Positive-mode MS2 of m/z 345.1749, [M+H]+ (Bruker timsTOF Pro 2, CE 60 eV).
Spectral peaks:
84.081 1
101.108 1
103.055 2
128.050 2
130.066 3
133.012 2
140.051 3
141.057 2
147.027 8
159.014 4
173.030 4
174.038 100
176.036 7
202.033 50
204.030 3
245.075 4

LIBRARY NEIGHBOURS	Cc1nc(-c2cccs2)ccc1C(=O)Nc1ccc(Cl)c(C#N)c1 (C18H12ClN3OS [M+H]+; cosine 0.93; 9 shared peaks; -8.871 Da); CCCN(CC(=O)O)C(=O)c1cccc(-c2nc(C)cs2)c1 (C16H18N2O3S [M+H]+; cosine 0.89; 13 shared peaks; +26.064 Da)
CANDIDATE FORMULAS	C13H27F2N2O4P (-0.1 ppm), C18H24N4OS (+1.6 ppm), C10H28N6O3S2 (+3.5 ppm), C11H29N4O4PS (+8.5 ppm), C15H20N8O2 (-9.6 ppm); 50 CHNOPSFCl formulas within 10 ppm
FORMULA	C18H24N4OS
PRECURSOR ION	C18H25N4OS+
FRAGMENTS	245.075 C13H13N2OS+; 202.033 C11H8NOS+; 174.038 C10H8NS+; 173.030 C10H7NS+; 159.014 C9H5NS+; 130.066 C9H8N+
SMILES	Cc1csc(-c2ccc(C(=O)NCCN3CCN(C)CC3)cc2)n1
